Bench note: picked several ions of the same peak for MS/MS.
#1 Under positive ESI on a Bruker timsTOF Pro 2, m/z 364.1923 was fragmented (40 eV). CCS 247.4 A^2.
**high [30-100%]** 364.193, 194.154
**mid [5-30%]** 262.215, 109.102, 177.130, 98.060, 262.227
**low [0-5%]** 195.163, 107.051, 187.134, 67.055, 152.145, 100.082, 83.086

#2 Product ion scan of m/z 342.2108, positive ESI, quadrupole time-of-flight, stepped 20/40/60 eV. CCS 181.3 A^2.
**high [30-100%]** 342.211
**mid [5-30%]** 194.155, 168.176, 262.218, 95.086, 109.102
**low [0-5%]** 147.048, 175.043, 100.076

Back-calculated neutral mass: 341.2031 from 364.1923 as [M+Na]+, 341.2035 from 342.2108 as [M+H]+.
FORMULA: C18H31NO3S
FRAGMENTS: from the [M+Na]+ precursor, 195.163 C12H21NO+, 194.154 C12H20NO+, 109.102 C8H13+, 107.051 C4H11OS+, 98.060 C5H8NO+
SMILES: C1CCN(C(=O)CC2(CS(C)(=O)=O)CC2)CC12CCCCCC2
NAME: 1-{2-azaspiro[5.6]dodecan-2-yl}-2-[1-(methanesulfonylmethyl)cyclopropyl]ethan-1-one
